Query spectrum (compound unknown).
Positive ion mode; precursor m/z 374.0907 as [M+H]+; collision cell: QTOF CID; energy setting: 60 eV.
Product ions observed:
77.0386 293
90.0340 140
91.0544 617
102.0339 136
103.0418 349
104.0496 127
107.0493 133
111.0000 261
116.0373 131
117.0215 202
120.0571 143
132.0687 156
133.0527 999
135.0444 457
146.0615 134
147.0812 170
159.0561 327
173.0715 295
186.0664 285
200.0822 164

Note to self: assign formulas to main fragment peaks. 186.0664 C10H8N3O+; 159.0561 C9H7N2O+; 135.0444 C8H7O2+; 91.0544 C7H7+; 77.0386 C6H5+. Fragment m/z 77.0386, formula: C6H5+. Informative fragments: 77.0386 = phenyl. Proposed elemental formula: C18H16ClN3O4. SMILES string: COc1ccc(-c2nonc2NC(=O)C(C)Oc2ccccc2Cl)cc1.
